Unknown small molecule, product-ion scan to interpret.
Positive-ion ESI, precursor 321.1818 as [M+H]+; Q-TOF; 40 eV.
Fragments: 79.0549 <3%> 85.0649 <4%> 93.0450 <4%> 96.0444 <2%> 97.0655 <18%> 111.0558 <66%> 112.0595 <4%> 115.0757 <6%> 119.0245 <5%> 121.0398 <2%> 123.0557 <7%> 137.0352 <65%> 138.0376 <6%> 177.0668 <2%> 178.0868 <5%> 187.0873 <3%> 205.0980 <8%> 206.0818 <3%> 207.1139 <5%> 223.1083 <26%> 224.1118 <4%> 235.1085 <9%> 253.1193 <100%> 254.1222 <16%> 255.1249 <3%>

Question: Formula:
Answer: C17H24N2O4
Question: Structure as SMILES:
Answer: O=C(Nc1ccc(OC2CCCC2)nc1)C1(CO)CCOCC1
